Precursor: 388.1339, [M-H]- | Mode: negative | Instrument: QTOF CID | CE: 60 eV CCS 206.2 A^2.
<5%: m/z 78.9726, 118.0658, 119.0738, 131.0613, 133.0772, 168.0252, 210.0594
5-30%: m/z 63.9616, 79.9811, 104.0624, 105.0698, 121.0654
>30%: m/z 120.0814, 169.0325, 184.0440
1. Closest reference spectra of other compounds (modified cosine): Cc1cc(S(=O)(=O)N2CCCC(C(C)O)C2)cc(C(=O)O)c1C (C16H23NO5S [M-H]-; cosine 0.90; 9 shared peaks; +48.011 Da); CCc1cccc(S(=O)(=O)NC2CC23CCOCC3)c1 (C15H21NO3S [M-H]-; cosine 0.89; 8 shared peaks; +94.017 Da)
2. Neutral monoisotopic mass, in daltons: 389.1409
3. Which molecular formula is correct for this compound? C19H23N3O4S
4. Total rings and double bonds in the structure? 10
5. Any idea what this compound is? 2-{[4-(3,4-dimethylbenzenesulfonyl)piperazin-1-yl]methyl}pyridine-3-carboxylic acid
6. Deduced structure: Cc1ccc(S(=O)(=O)N2CCN(Cc3ncccc3C(=O)O)CC2)cc1C
